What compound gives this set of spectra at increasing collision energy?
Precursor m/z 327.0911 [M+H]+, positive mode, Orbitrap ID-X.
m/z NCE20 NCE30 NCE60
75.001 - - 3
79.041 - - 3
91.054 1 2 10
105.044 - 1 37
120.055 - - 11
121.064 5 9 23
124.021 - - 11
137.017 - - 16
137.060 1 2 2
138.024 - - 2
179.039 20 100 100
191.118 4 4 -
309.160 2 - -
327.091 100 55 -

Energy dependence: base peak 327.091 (C16H15N4O2S+) at low CE -> 179.039 (C7H7N4S+) at high CE.
Top-ranked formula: C16H14N4O2S
Give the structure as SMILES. n1nc(-c2cccnc2)sc1NC(=O)Cc1ccc(OC)cc1
State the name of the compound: EiM08-38386
